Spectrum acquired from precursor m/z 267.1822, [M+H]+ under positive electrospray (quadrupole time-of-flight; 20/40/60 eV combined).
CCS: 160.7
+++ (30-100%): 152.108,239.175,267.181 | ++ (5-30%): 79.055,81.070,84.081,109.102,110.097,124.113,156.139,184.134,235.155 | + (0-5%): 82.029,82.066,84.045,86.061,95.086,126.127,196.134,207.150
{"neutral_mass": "266.1743", "precursor_ion": "C13H23N4O2+", "formula": "C13H22N4O2", "groups": "amide, methoxy", "smiles": "COCCC1CCCCN(C(=O)c2cnnn2C)C1"}
